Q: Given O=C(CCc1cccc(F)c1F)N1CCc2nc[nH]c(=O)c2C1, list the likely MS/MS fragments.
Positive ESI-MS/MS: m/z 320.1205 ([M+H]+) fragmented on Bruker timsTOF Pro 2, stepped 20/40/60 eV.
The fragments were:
80.050 [0.17] = C5H6N+
96.044 [0.03] = C5H6NO+
107.061 [0.05]
108.045 [0.74] = C6H6NO+
123.056 [0.31]
125.072 [0.05]
126.055 [0.04]
135.056 [0.24]
141.052 [0.11] = C8H7F2+
152.083 [0.83]
320.120 [1.00] = C16H16F2N3O2+
